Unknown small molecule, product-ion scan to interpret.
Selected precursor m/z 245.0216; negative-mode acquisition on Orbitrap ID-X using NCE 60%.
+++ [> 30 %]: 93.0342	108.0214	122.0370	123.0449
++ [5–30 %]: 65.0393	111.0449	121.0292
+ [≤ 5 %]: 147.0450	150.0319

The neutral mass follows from [M+Cl]- as 245.0216 - 34.9694 = 210.0522 Da.
Candidates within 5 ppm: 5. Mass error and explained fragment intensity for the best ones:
C8H12F2O2S -1.9 ppm, 10%
C10H10O5 -3.0 ppm, 100%
C11H11FOS +3.5 ppm, 43%
Under C10H10O5, m/z 122.0370 reads as C7H6O2-; under C11H11FOS it has no valid formula.
The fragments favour C10H10O5 (-3.0 ppm; RDBE 6).
Explained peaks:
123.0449 C7H7O2-, loss of C3H3ClO3
122.0370 C7H6O2-, loss of C3H4ClO3
108.0214 C6H4O2-, loss of C4H6ClO3
93.0342 C6H5O-, loss of C4H5ClO4
65.0393 C5H5-, loss of C5H5ClO5
Solution: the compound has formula C10H10O5 and SMILES CC1OC(=O)c2c(O)ccc(O)c2C1O.
Anyone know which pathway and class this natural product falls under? Shikimates and Phenylpropanoids; Coumarins
